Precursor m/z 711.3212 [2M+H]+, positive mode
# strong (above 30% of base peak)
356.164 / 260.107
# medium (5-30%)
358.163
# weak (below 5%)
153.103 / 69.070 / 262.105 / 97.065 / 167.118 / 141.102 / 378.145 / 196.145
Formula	C16H25N3O4S
Fragments	356.164 C16H26N3O4S+, 97.065 C6H9O+, 69.070 C5H9+
Smiles	CC(C)c1cc(CNS(=O)(=O)C2CN(C(=O)C3CCCC3)C2)on1
Instrument	Bruker timsTOF Pro 2
Collision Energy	stepped 20/40/60 eV
Ccs	262.4
